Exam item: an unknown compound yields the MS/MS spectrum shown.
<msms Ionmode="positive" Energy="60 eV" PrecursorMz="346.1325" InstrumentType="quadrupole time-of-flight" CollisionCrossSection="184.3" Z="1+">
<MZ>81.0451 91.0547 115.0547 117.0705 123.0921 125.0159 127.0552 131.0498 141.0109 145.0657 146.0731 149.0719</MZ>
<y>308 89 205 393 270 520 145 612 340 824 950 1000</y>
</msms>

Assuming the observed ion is [M+H]+, M is 346.1325 - 1.0073 = 345.1252 Da.
Mass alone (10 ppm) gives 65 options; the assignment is C18H20ClN3O2, error +2.4 ppm, RDBE 10.
Proposed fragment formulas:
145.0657 C10H9O+, loss of C8H12ClN3O
141.0109 C7H6ClO+, loss of C11H15N3O
131.0498 C9H7O+, loss of C9H14ClN3O
125.0159 C7H6Cl+, loss of C11H15N3O2; chlorobenzyl
117.0705 C9H9+, loss of C9H12ClN3O2
Match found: C18H20ClN3O2 / O=C(NC1CCCOc2c(Cl)cccc21)c1cnn2c1CCCC2
